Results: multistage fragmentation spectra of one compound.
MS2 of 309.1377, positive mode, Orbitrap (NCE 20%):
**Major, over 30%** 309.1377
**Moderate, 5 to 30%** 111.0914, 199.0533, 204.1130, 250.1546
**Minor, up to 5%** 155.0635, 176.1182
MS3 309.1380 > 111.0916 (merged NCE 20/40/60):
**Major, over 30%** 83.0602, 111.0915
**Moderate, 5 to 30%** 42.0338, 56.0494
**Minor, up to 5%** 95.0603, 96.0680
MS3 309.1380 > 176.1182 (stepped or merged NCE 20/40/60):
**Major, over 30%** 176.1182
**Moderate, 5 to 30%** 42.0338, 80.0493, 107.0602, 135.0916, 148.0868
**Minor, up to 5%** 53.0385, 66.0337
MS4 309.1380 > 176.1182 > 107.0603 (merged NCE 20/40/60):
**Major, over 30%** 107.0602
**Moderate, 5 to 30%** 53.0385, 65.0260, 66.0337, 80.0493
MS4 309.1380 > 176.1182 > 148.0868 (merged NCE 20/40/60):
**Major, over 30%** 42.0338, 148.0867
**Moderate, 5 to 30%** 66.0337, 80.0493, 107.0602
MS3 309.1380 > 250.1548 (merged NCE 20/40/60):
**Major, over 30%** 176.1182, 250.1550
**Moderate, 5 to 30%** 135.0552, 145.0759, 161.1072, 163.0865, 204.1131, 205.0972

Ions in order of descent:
C14H21N4O2S+ -(C8H10N2O2S)-> C6H11N2+
C14H21N4O2S+ -(C4H7NO2S)-> C10H14N3+ -(C4H7N)-> C6H7N2+
C14H21N4O2S+ -(C4H7NO2S)-> C10H14N3+ -(C2H4)-> C8H10N3+
C14H21N4O2S+ -(CHNS)-> C13H20N3O2+
Q: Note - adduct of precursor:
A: [M+H]+
Q: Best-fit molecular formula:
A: C14H20N4O2S
Q: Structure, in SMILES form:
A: CCOC(=O)C1=C(C)NC(=S)NC1c1cn(CC)nc1C
